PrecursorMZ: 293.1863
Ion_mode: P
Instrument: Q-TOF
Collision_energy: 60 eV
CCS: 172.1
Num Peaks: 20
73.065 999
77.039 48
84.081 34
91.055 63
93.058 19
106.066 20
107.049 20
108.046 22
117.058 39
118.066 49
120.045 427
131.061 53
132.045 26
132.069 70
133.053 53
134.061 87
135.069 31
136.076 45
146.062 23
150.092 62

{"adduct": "[M+H]+", "neutral_mass": "292.1787", "formula": "C16H24N2O3", "smiles": "COc1ccccc1N1CCN(C(=O)C(C)(C)OC)CC1"}
